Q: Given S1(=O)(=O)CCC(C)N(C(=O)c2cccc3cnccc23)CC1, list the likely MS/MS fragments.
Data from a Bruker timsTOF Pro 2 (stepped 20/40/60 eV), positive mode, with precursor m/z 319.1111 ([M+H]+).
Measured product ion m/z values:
[m/z 129.058 (I=19) | m/z 130.066 (I=15) | m/z 143.073 (I=12) | m/z 156.045 (I=13) | m/z 156.081 (I=4) | m/z 158.060 (I=28) | m/z 199.087 (I=6) | m/z 319.112 (I=100)]
